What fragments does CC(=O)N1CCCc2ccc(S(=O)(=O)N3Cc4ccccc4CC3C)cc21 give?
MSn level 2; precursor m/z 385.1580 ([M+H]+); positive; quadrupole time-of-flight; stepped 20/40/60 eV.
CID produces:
ProductMz, int, Annotation
91.055, 31, C7H7+
105.070, 8, C8H9+
116.062, 6, C9H8+
117.058, 15, C8H7N+
129.070, 14, C10H9+
130.066, 13, C9H8N+
131.084, 73, C10H11+
132.082, 59, C9H10N+
144.081, 7, C10H10N+
146.060, 40, C9H8NO+
146.097, 57, C10H12N+
174.092, 85, C11H12NO+
238.054, 14, C11H12NO3S+
255.080, 15, 
267.080, 6, 
385.159, 100, C21H25N2O3S+
CCS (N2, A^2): 186.3
